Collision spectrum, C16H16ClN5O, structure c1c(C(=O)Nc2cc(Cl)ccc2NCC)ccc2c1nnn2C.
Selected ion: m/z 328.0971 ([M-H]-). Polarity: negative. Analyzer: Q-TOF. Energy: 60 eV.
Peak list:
picco 89.0276 int. 39.5 = C6H3N-
picco 90.0360 int. 54.3 = C6H4N-
picco 131.0259 int. 59.7 = C7H3N2O-
picco 151.0069 int. 55.0 = C7H4ClN2-
picco 167.0020 int. 100.0 = C7H4ClN2O-
picco 218.0734 int. 70.2
picco 239.0252 int. 18.4
picco 254.0504 int. 30.1
CCS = 182.2
